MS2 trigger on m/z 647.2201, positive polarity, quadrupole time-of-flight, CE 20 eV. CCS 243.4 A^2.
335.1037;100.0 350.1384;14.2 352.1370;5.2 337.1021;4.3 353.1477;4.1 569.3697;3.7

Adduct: [2M+Na]+. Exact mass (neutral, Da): 312.1144. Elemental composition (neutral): C14H20N2O4S. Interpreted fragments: 335.1037 C14H20N2NaO4S+.
